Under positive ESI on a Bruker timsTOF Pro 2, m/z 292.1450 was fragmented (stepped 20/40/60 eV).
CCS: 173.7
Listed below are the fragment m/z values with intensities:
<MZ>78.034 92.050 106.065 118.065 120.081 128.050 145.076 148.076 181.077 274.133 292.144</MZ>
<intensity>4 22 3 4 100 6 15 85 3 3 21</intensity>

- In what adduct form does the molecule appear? [M+H]+
- Candidate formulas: C10H19ClFN7 (+0.9 ppm), C18H17N3O (+1.9 ppm), C14H23ClFNO2 (-8.3 ppm), C15H21N3OS (-9.7 ppm); 21 CHNOPSFCl formulas within 10 ppm
- Formula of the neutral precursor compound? C18H17N3O
- Which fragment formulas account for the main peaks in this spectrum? 181.077 C12H9N2+; 148.076 C9H10NO+; 145.076 C9H9N2+; 128.050 C9H6N+; 120.081 C8H10N+; 118.065 C8H8N+; 92.050 C6H6N+; 78.034 C5H4N+
- So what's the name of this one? 4-(pyridin-2-yl)-N-(quinolin-3-yl)butanamide
- Annotation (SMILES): c1ccc2cc(NC(=O)CCCc3ccccn3)cnc2c1
